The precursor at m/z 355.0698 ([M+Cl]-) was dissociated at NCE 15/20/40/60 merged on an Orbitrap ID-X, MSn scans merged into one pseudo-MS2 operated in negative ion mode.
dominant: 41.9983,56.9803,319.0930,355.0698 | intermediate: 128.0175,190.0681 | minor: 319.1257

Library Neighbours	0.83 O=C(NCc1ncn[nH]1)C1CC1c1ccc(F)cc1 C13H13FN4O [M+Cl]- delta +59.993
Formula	C13H18F2N2O3S
Neutral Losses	ClH (hydrogen chloride) to 319.0930
Diagnostic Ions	41.9983 = cyanate
Smiles	COCc1ncc(C(=O)NCC2(O)CCC(F)(F)CC2)s1
